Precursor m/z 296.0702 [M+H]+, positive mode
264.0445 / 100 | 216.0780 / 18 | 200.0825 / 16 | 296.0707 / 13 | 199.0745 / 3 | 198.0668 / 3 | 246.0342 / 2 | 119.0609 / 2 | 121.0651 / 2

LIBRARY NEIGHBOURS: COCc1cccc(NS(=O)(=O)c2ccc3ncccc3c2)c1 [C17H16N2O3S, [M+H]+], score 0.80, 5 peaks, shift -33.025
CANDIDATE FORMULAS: C12H13N3O4S (+0.8 ppm), C15H10ClN5 (+1.5 ppm), C12H11ClFN5O (-2.3 ppm), C6H16Cl2FN5O3 (+5.1 ppm), C12H10FN3O5 (+8.4 ppm); 51 CHNOPSFCl formulas within 10 ppm
FORMULA: C12H13N3O4S
FRAGMENTS: 264.0445 C11H10N3O3S+
SMILES: c1ccc(COC)cc1S(=O)(=O)Nc1ccc(O)nn1
INSTRUMENT: Bruker timsTOF Pro 2
COLLISION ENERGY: 20 eV
CCS: 166.3
